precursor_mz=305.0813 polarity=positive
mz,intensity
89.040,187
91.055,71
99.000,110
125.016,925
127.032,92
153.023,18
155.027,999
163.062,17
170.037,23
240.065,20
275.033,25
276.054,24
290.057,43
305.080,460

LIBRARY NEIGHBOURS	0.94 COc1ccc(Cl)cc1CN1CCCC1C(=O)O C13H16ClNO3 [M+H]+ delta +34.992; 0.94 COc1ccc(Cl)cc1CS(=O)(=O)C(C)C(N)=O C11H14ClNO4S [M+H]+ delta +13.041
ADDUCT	[M+H]+
CANDIDATE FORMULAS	C13H18Cl2N2O2 (-1.7 ppm), C9H10F2N6O4 (+2.8 ppm), C14H13ClN4O2 (+4.3 ppm), C11H16F4O3S (-5.3 ppm), C10H11F3N6S (+7.3 ppm); 68 CHNOPSFCl formulas within 10 ppm
FORMULA	C14H13ClN4O2
FRAGMENTS	155.027 C8H8ClO+, 127.032 C7H8Cl+, 125.016 C7H6Cl+, 99.000 C5H4Cl+, 89.040 C7H5+
SMILES	COc1ccc(Cl)cc1CNc1ncnc2onc(C)c12
INSTRUMENT	Bruker timsTOF Pro 2
COLLISION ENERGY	stepped 20/40/60 eV
CCS	169.4
